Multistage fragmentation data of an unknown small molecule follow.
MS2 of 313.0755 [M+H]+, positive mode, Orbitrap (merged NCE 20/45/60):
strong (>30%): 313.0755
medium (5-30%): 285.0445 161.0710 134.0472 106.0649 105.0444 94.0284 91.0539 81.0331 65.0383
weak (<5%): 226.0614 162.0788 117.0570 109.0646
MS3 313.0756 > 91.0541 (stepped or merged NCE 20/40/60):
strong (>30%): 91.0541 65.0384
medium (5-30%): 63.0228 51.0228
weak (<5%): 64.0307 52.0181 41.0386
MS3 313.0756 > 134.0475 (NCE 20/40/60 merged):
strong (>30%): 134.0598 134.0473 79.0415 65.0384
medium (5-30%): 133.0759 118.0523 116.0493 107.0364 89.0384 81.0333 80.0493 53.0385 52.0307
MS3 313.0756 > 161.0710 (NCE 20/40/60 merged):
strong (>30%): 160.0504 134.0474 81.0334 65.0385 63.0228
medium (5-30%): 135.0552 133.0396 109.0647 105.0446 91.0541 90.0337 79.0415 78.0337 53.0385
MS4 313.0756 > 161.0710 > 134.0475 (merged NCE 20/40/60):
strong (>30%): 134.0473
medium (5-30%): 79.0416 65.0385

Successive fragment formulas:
C15H13N4O2S+ -(C8H6N4O2S)-> C7H7+
- Write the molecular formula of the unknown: C15H12N4O2S
- Structure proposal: n1nc2sc(-c3cccc(OCC)c3)nn2c1-c1ccco1
